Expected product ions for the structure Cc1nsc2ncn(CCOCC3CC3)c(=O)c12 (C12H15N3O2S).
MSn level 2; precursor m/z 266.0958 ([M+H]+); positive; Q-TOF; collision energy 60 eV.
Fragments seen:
(126.9971 100)
(141.0127 90)
(71.9904 85)
(99.9863 70)
(74.0060 35)
(168.0227 24) [C6H6N3OS+]
(68.0134 18)
(95.0244 10)
(125.0170 7)
(168.0269 6)
(152.0287 5) [C6H6N3S+]
(105.0499 3)
(106.0426 3)
(79.0410 3)
(85.0125 2)
(105.0438 2)
